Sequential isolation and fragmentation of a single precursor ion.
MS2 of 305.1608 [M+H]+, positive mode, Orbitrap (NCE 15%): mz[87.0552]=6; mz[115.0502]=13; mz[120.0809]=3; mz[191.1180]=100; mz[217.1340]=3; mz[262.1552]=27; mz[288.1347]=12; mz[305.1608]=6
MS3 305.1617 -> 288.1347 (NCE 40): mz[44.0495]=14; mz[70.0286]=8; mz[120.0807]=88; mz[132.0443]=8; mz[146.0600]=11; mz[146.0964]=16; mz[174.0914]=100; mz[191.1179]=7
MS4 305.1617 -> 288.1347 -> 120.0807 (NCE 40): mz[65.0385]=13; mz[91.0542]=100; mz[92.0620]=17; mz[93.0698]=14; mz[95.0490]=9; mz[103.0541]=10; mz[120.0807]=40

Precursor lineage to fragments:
C15H21N4O3+ -(H3N)-> C15H18N3O3+ -(C7H8N2O3)-> C8H10N+
Predicted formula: C15H20N4O3
Annotation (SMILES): Cc1ccc(N2CCC(NC(=O)C(C)NC(N)=O)C2=O)cc1
